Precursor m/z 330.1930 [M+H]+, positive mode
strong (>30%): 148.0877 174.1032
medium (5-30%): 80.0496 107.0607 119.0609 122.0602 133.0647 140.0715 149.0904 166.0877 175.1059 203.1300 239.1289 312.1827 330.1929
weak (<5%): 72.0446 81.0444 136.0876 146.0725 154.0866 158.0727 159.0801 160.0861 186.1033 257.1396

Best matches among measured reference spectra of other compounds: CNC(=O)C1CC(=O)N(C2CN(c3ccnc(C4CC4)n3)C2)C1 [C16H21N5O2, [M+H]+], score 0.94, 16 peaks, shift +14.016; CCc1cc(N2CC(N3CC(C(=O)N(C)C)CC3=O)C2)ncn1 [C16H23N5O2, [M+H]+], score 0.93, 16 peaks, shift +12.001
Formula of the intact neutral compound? C17H23N5O2
Neutral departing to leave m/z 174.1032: C7H12N2O2
Inferred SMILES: C1C(C(=O)N(C)C)CC(=O)N1C1CN(c2ccnc(C3CC3)n2)C1
MS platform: Bruker timsTOF Pro 2
Which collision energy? 40 eV
Collision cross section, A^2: 182.9
